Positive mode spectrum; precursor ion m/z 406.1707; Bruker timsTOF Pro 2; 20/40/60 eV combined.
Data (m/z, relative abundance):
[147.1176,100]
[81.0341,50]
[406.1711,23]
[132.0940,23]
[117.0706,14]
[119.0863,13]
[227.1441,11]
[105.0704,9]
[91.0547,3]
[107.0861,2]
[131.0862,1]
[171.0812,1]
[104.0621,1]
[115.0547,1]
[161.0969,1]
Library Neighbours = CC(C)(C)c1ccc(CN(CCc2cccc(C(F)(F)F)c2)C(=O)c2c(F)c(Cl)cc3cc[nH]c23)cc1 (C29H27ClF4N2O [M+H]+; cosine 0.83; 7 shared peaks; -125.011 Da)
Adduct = [M+H]+
Candidate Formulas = C13H23F4N5O5 (-0.3 ppm), C22H23N5OS (+2.7 ppm), C11H29ClN7O5P (-5.4 ppm), C14H22F3N9S (-9.1 ppm); 121 CHNOPSFCl formulas within 10 ppm
Formula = C22H23N5OS
Diagnostic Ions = 91.0547 = benzyl/tropylium
Smiles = CC(C)(C)c1ccc(CSc2nnc(-c3cnccn3)n2Cc2ccco2)cc1
